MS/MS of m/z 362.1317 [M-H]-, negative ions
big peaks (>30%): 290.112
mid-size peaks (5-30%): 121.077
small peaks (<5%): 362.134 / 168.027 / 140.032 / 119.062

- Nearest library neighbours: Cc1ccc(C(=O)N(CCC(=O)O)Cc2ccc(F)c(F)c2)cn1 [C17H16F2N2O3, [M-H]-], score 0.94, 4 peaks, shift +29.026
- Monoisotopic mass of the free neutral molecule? 363.1394
- Which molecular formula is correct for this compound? C18H19F2N3O3
- Main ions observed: 290.112 C15H14F2N3O-, 140.032 C7H4F2N-, 121.077 C7H9N2-
- SMILES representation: O=C(O)CCN(Cc1ccc(F)c(F)c1)C(=O)c1n[nH]c2c1CCCC2
- Instrument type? Bruker timsTOF Pro 2
- Energy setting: 20/40/60 eV combined
- Collision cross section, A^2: 187.9
